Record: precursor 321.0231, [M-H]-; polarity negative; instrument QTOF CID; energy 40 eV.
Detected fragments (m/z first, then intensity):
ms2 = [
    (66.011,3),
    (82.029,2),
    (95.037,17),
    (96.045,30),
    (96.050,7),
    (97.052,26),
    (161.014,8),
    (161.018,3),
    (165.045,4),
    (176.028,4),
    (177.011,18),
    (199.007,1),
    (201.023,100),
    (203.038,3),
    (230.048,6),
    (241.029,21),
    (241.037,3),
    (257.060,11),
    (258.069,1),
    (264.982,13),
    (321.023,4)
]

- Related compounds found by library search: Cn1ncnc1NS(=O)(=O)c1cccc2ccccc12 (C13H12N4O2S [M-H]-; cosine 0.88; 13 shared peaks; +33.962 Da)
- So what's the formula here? C13H11ClN4O2S
- SMILES: Cn1ncnc1NS(=O)(=O)c1ccc(Cl)c2ccccc12
